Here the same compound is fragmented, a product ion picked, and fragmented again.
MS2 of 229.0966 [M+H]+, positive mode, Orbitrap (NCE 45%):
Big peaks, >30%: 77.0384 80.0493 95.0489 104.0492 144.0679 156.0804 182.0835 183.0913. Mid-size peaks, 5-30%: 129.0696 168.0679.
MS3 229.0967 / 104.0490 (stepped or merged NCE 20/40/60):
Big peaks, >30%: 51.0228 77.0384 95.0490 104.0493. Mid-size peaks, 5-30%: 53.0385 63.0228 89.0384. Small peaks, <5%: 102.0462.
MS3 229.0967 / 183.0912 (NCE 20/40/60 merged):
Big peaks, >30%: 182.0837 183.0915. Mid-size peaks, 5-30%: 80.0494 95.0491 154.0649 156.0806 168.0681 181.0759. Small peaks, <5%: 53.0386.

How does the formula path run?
C13H13N2O2+, minus CH2O2 gives C12H11N2+
FORMULA	C13H12N2O2
SMILES	O=C(O)C1CC1c1cnn(-c2ccccc2)c1
